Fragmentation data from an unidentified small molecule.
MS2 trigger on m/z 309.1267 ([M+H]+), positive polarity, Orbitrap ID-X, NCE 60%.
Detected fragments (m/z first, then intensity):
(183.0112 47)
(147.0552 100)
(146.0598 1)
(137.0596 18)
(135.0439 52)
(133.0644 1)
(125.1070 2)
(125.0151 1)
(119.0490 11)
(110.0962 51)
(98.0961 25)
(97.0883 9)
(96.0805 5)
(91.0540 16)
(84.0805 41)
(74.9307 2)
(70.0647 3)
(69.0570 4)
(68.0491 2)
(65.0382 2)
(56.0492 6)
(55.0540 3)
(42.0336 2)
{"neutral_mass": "308.1195", "precursor_ion": "C15H21N2O3S+", "fragments": "183.0112 C8H7O3S+, 110.0962 C7H12N+, 84.0805 C5H10N+", "diagnostic_ions": "91.0540 = benzyl/tropylium, 70.0647 = pyrrolinium (proline/pyrrolidine immonium)", "formula": "C15H20N2O3S", "rdbe": "7", "groups": "tertiary amine, sulfonamide, benzene ring, pyrrolidine", "smiles": "O=S(=O)(c1ccc2c(c1)CCO2)N1CC(N2CCCC2)C1"}
